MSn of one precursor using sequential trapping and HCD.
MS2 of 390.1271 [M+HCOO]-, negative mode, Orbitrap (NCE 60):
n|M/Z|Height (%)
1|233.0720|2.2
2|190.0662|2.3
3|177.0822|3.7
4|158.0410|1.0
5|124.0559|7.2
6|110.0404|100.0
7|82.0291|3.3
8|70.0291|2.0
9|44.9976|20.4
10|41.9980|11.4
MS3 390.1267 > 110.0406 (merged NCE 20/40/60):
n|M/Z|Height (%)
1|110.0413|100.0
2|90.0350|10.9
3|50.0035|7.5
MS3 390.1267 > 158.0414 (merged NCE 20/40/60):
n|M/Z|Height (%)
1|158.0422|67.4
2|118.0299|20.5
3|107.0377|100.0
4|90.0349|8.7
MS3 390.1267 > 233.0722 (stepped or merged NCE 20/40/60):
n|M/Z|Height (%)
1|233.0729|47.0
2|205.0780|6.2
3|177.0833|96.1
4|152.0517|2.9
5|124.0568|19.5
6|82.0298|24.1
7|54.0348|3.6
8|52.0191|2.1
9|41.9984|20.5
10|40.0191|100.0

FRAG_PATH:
C19H18F2N3O4- -(C13H13FN2O4)-> C6H5FN-
C19H18F2N3O4- -(C9H13FN2O4)-> C10H5FN-
formula	C18H17F2N3O2
smiles	C(=O)(Nc1ccc(F)cc1)NC1CCN(c2ccc(F)c(C)c2)C1=O
name	3-[1-(4-FLUORO-3-METHYLPHENYL)-2-OXOPYRROLIDIN-3-YL]-1-(4-FLUOROPHENYL)UREA
